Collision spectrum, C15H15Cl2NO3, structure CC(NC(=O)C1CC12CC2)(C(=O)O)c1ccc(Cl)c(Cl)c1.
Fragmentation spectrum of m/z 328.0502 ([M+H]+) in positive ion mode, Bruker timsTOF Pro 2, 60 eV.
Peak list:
84.0810 3 C5H10N+
95.0498 18 C6H7O+
97.0523 3 C5H7NO+
99.0234 10
110.9999 8 C6H4Cl+
112.0763 17 C6H10NO+
128.0624 5
135.0001 30 C8H4Cl+
136.0079 100 C8H5Cl+
142.0785 2
154.0650 3
163.0071 8
170.9770 61 C8H5Cl2+
188.0036 27 C8H8Cl2N+
